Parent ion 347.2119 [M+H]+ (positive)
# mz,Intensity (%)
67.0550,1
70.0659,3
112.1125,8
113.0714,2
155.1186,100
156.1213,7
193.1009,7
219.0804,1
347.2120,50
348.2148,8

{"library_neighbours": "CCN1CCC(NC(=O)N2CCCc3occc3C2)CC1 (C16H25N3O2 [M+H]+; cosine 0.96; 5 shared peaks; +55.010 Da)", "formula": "C15H30N4O3S", "precursor_ion": "C15H31N4O3S+", "fragments": "155.1186 C8H15N2O+; 112.1125 C7H14N+; 70.0659 C4H8N+", "diagnostic_ions": "70.0659 = pyrrolinium (proline/pyrrolidine immonium)", "rdbe": "3", "smiles": "CC(C)NS(=O)(=O)C1CCN(C(=O)NC2CCC(N(C)C)C2)C1", "name": "N-[3-(dimethylamino)cyclopentyl]-3-[(propan-2-yl)sulfamoyl]pyrrolidine-1-carboxamide", "instrument": "Bruker timsTOF Pro 2", "collision_energy": "20/40/60 eV combined", "ccs": "180.1"}
